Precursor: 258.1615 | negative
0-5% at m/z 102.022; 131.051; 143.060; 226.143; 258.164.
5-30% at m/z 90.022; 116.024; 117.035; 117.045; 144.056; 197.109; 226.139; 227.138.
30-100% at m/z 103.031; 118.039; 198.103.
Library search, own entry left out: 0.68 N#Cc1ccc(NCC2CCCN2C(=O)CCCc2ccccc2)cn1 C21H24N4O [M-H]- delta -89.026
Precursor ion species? [M-H]-
Neutral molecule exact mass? 259.1685
Candidate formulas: C15H21N3O (+1.2 ppm), C13H26NO2P (-5.2 ppm), C8H18FN9 (+7.2 ppm); 6 CHNOPSFCl formulas within 10 ppm
Suggest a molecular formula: C15H21N3O
What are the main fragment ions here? 198.103 C12H12N3-; 118.039 C6H4N3-; 103.031 C6H3N2-
Which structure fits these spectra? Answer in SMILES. C1CCCC1(CCOC)CNc1ccc(C#N)nc1
So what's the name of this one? 5-({[1-(2-methoxyethyl)cyclopentyl]methyl}amino)pyridine-2-carbonitrile
Which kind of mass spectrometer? Bruker timsTOF Pro 2
Collision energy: 40 eV
CCS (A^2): 167.6
